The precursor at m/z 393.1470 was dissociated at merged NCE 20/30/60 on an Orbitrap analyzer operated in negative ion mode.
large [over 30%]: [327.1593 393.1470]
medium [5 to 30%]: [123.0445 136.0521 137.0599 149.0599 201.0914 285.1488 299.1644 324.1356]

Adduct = [M+Cl]-
Neutral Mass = 358.1780
Formula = C21H26O5
Fragments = 327.1593 C20H23O4-, 299.1644 C19H23O3-, 123.0445 C7H7O2-
Rdbe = 9
Class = Steroids and steroid derivatives / Hydroxysteroids
Groups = ketone; alcohol; steroid-type tetracycle
Name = prednisone
Smiles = CC12C=CC(=O)C=C1CCC1C2C(=O)CC2(C)C1CCC2(O)C(=O)CO
